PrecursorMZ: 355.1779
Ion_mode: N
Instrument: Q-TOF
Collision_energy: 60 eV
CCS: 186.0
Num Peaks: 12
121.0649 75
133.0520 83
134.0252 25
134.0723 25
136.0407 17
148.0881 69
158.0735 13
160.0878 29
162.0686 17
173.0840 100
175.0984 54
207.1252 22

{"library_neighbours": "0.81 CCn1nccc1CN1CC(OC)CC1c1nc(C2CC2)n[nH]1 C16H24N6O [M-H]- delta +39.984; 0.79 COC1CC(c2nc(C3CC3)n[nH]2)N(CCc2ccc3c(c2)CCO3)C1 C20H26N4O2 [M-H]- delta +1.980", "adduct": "[M-H]-", "formula": "C19H24N4O3", "precursor_ion": "C19H23N4O3-", "fragments": "175.0984 C9H11N4-; 173.0840 C9H9N4-; 148.0881 C8H10N3-; 133.0520 C6H5N4-; 121.0649 C8H9O-", "rdbe": "10", "groups": "methoxy, tertiary amine, benzene ring, pyrrolidine", "smiles": "c1(C2CC2)n[nH]c(C2CC(OC)CN2Cc2cccc3c2OCCO3)n1"}
